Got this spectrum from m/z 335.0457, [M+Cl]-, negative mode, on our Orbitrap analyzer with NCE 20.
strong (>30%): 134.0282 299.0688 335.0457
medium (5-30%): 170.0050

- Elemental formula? C10H15F3N2O3S
- Degrees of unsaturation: 3
- Which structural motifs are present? sulfone, urea, trifluoromethyl
- Compound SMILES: O=C(NCC1(C(F)(F)F)CC1)N1CCS(=O)(=O)CC1
